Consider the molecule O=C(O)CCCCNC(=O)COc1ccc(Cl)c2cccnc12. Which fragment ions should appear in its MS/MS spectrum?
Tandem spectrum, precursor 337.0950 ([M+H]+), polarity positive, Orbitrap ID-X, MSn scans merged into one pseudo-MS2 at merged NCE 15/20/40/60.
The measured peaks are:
mz,intensity,formula
99.0229,2,
126.0338,4,C9H4N+
127.0416,16,C9H5N+
128.0494,3,C9H6N+
144.0444,9,C9H6NO+
154.0399,4,
162.0105,26,C9H5ClN+
163.0183,5,
164.0261,3,C9H7ClN+
179.0134,2,
180.0211,13,C9H7ClNO+
192.0210,100,C10H7ClNO+
220.0162,90,C11H7ClNO2+
337.0950,2,C16H18ClN2O4+
